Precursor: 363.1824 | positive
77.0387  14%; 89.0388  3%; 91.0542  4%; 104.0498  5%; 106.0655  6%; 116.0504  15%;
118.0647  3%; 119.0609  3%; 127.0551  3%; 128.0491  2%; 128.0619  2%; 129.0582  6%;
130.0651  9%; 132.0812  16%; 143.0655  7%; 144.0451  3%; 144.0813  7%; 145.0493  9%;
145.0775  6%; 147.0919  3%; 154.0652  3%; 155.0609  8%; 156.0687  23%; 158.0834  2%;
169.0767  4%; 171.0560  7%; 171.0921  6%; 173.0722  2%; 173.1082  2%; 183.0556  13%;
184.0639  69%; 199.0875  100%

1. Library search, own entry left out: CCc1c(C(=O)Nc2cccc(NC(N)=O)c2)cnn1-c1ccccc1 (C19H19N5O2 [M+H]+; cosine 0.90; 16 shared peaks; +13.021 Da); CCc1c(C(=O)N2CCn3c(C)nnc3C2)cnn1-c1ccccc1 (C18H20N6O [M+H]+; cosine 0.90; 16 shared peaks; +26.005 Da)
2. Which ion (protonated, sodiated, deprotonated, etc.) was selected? [M+H]+
3. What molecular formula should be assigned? C21H22N4O2
4. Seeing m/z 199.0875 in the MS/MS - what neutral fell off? C9H12N2O
5. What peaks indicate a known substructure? 77.0387 = phenyl
6. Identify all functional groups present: amide, benzene ring, pyrazole
7. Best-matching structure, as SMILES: CCc1c(C(=O)Nc2ccc(CC(=O)NC)cc2)cnn1-c1ccccc1
8. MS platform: Bruker timsTOF Pro 2
9. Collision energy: 60 eV
10. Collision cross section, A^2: 185.2
